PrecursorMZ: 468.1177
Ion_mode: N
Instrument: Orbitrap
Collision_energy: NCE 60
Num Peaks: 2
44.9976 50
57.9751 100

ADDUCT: [M+HCOO]-
CANDIDATE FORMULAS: C21H13N9O2 (+0.7 ppm), C21H21N5OS2 (+1.8 ppm), C11H27FN5O5PS2 (+4.7 ppm); 101 CHNOPSFCl formulas within 5 ppm
FORMULA: C21H21N5OS2
PRECURSOR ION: C22H22N5O3S2-
GROUPS: ketone, thioether, benzene ring, pyridine, thiophene
SMILES: CC(=O)CSc1nnc(-c2sc3nc(C)cc(C)c3c2N)n1Cc1ccccc1
